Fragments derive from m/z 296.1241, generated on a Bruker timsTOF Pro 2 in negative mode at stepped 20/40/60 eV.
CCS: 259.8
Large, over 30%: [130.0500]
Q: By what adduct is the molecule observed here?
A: [M-H]-
Q: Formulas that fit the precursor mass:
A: C14H20FN3OS (+0.9 ppm), C13H19N3O5 (-3.7 ppm), C9H15F4N7 (-3.8 ppm), C15H21FNO2P (+6.7 ppm), C16H18F3NO (-9.0 ppm); 26 CHNOPSFCl formulas within 10 ppm
Q: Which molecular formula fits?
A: C13H19N3O5
Q: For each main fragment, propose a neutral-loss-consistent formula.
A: 130.0500 C5H8NO3-
Q: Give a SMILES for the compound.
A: CC(C)(C)c1cc(NC(=O)N2CCOC(C(=O)O)C2)no1
Q: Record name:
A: 4-[(5-tert-butyl-1,2-oxazol-3-yl)carbamoyl]morpholine-2-carboxylic acid
